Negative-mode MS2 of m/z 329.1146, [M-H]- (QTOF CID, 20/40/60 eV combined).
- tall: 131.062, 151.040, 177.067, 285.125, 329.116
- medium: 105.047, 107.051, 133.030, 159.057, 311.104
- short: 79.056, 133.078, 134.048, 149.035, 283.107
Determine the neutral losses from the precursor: CO2 (carbon dioxide) to 285.125
Empirical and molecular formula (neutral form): C17H18N2O5
Annotated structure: O=C(O)C1CC=CCC1C(=O)Nc1ccc(N2CCOC2=O)cc1
